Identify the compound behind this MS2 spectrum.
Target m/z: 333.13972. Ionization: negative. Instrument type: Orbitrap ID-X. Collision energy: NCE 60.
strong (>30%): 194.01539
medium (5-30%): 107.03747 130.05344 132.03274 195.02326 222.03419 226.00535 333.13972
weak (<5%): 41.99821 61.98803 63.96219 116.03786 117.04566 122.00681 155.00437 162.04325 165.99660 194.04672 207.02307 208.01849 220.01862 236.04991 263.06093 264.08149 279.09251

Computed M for [M-H]-: 333.13972 + 1.0073 = 334.1470
Tolerance 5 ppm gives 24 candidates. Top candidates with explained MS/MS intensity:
C16H19F5N2 +0.5 ppm, 78%
C13H23FN4O3S -1.5 ppm, 73%
C10H21F3N4O5 +1.8 ppm, 72%
C16H22N4O2S +1.9 ppm, 89%
C14H27N2O3PS -3.0 ppm, 73%
m/z 122.00681 unexplained by C16H19F5N2; explained by C16H22N4O2S as C6H4NS-.
Top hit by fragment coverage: C16H22N4O2S [+1.9 ppm, RDBE 8]
Diagnostic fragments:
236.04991 C10H10N3O2S-, loss of C6H11N
222.03419 C9H8N3O2S-, loss of C7H13N
195.02326 C8H7N2O2S-, loss of C8H14N2
194.01539 C8H6N2O2S-, loss of C8H15N2
130.05344 C8H6N2-, loss of C8H15N2O2S
Structural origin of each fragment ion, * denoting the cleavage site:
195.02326 *CC1=NS(=O)(=O)c2ccccc2N1
194.01539 *CC1=NS(=O)(=O)c2ccccc2N1
Structure: O=S1(=O)N=C(CN2CCN(CC3CC3)CC2)Nc2ccccc21 (C16H22N4O2S).
